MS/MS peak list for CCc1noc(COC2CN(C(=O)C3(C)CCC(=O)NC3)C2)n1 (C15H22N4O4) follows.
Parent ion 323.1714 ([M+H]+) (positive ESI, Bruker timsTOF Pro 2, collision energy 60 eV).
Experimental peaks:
• 69.033 [3]
• 80.050 [3]
• 81.045 [100]
• 81.058 [17]
• 82.031 [4]
• 82.065 [10]
• 83.050 [13]
• 83.062 [4]
• 84.081 [19]
• 86.061 [4]
• 94.066 [4]
• 97.064 [3]
• 100.076 [3]
• 109.075 [3]
• 111.056 [18]
• 112.076 [40]
• 120.081 [3]
• 121.042 [3]
• 124.076 [6]
• 130.078 [5]
CCS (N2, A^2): 166.7
